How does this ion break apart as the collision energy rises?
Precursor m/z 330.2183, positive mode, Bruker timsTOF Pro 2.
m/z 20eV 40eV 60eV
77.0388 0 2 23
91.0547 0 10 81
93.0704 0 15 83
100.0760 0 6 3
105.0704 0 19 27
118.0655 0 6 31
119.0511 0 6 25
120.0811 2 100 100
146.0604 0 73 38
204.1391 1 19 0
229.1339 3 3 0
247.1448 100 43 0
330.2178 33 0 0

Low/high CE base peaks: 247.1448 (C14H19N2O2+) / 120.0811 (C8H10N+).
{"adduct": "[M+H]+", "fragments": "247.1448 C14H19N2O2+, 204.1391 C13H18NO+, 146.0604 C9H8NO+, 120.0811 C8H10N+, 119.0511 C8H7O+, 118.0655 C8H8N+, 105.0704 C8H9+, 93.0704 C7H9+", "formula": "C19H27N3O2", "name": "3-(cyclopent-3-en-1-yl)-1-[(2-{[2-(hydroxymethyl)pyrrolidin-1-yl]methyl}phenyl)methyl]urea", "smiles": "O=C(NCc1ccccc1CN1CCCC1CO)NC1CC=CC1"}
